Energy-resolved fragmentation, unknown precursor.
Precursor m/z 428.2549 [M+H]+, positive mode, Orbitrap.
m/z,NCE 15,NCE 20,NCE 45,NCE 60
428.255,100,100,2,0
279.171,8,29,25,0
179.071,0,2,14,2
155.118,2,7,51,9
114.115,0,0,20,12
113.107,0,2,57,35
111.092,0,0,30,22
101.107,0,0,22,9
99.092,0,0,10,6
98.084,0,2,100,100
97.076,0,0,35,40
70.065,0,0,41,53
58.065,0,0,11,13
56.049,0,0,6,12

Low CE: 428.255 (C24H34N3O4+) most intense. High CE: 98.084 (C5H10N2+) most intense.
fragments: 279.171 C15H23N2O3+, 179.071 C10H11O3+, 155.118 C8H15N2O+, 114.115 C6H14N2+, 113.107 C6H13N2+, 111.092 C6H11N2+, 101.107 C5H13N2+, 98.084 C5H10N2+
formula: C24H33N3O4
smiles: c1ccc(OC)c(OCC(O)CN2CCN(CC(=O)Nc3c(C)cccc3C)CC2)c1
name: ranolazine
